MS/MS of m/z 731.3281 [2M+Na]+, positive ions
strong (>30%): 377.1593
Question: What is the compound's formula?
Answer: C19H22N4O3
Question: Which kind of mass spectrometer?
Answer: Bruker timsTOF Pro 2
Question: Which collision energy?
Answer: 20 eV
Question: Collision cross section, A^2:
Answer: 253.1
